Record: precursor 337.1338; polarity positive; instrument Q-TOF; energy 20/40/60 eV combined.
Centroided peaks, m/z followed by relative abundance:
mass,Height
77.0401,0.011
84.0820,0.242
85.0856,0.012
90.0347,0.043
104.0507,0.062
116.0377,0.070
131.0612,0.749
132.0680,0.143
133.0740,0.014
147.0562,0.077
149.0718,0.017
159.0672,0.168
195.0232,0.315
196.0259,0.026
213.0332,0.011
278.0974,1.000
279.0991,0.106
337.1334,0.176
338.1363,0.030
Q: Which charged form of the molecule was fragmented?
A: [M+H]+
Q: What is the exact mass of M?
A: 336.1256
Q: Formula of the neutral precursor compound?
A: C15H20N4O3S
Q: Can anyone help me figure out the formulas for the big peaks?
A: 278.0974 C13H16N3O2S+; 195.0232 C8H7N2O2S+; 131.0612 C8H7N2+; 116.0377 C7H4N2+; 90.0347 C6H4N+; 84.0820 C5H10N+
Q: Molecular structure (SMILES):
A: CNC(=O)C1CCCCN1S(=O)(=O)c1ccc2c(c1)ncn2C
